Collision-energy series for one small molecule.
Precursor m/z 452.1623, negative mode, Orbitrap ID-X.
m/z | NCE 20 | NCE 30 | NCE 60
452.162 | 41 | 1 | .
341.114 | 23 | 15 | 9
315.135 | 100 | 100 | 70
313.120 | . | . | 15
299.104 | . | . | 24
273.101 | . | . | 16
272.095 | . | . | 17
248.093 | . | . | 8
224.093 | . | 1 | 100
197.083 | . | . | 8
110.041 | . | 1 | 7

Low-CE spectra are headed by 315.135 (C18H15N6-); high-CE spectra are headed by 224.093 (C12H10N5-).
adduct	[M-H]-
formula	C25H20FN7O
name	SP-96
smiles	c1nc(Nc2cccc(NC(=O)Nc3cccc(F)c3)c2)c2ccc(-c3cnn(C)c3)cc2n1
